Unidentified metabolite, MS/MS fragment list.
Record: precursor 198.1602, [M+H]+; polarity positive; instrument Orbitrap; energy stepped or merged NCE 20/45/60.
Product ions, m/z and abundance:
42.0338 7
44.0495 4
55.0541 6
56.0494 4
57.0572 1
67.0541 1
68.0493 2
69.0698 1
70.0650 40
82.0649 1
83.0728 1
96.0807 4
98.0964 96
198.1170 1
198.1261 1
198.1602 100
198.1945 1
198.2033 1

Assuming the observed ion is [M+H]+, M is 198.1602 - 1.0073 = 197.1529 Da.
Candidate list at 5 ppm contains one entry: C10H19N3O (+0.6 ppm, RDBE 3).
How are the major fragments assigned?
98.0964 C6H12N+, loss of C4H8N2O
96.0807 C6H10N+, loss of C4H10N2O
70.0650 C4H8N+, loss of C6H12N2O
56.0494 C3H6N+, loss of C7H14N2O
55.0541 C4H7+, loss of C6H13N3O
44.0495 C2H6N+, loss of C8H14N2O
42.0338 C2H4N+, loss of C8H16N2O
Explained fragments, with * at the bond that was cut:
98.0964 *C1CCCN(C)C1
96.0807 *C1CCCN(C)C1
Final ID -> CN1CCCC(N2CCNCC2=O)C1 | C10H19N3O
